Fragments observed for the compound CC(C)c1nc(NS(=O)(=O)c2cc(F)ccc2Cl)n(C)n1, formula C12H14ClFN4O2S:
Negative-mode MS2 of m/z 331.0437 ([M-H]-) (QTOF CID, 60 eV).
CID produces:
251.052;2.7
168.997;36.7
139.099;38.7
137.083;9.8
133.020;17.0
124.076;100.0
121.053;2.0
113.016;4.4
110.075;4.2
110.073;5.5
